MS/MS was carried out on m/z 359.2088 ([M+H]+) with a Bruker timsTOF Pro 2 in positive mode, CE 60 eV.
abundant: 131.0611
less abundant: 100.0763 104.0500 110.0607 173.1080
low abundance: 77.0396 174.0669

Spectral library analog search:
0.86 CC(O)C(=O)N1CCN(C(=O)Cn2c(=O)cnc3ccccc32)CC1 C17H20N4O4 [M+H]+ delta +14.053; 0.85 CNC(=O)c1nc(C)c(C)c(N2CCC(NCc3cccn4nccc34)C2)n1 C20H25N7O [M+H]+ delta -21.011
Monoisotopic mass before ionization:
358.2005
Formula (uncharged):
C19H26N4O3
Annotate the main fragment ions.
173.1080 C11H13N2+, 131.0611 C8H7N2+, 110.0607 C6H8NO+, 104.0500 C7H6N+, 100.0763 C5H10NO+
Canonical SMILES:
CC(=O)N1CCCC(O)(C(=O)NCc2nc3ccccc3n2C(C)C)C1
